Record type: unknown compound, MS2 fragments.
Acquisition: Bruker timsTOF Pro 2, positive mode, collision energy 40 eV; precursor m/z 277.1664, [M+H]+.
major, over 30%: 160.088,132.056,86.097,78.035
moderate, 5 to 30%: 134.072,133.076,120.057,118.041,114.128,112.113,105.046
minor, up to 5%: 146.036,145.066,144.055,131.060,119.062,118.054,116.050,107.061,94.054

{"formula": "C14H20N4O2", "smiles": "CCN(CC)CCCn1c(-c2cccnc2)noc1=O"}
